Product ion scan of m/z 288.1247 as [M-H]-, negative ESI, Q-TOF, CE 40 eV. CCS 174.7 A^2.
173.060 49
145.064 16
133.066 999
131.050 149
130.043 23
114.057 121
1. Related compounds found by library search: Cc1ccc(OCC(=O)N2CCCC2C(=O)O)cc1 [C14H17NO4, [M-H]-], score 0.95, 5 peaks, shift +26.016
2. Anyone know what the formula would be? C16H19NO4
3. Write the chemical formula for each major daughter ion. 173.060 C11H9O2-; 133.066 C9H9O-; 131.050 C9H7O-; 114.057 C5H8NO2-
4. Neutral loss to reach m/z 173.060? C5H9NO2
5. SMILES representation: O=C(O)C1CCCN1C(=O)COc1ccc2c(c1)CCC2
